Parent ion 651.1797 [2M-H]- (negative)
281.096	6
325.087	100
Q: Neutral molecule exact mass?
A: 326.0936
Q: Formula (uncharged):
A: C14H18N2O5S
Q: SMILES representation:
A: C1(C2CN(c3ccc(S(N)(=O)=O)cc3C(=O)O)CCO2)CC1
Q: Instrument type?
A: Bruker timsTOF Pro 2
Q: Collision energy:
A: 20 eV
Q: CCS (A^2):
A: 232.8
